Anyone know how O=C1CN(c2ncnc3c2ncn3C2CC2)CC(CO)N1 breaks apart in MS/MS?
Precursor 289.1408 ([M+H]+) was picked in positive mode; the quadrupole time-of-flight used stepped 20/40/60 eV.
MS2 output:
m_z <- c(136.0630, 148.0630, 160.0703, 176.0942, 188.0941, 202.1092, 216.0889, 232.1204, 261.1463, 289.1427)
height <- c(4, 7, 4, 23, 24, 4, 6, 5, 14, 100)
